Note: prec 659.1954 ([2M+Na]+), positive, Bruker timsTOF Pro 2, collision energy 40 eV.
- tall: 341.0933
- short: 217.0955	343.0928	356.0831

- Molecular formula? C16H18N2O3S
- Which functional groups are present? amide; lactam; thioether; benzene ring
- Top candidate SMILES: O=C(NC1CC(=O)N(C2CC2)C1)C1CSc2ccccc2O1
